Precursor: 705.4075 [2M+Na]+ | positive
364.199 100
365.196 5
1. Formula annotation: C20H27N3O2
2. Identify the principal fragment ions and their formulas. 364.199 C20H27N3NaO2+
3. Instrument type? Bruker timsTOF Pro 2
4. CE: 40 eV
5. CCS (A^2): 265.0
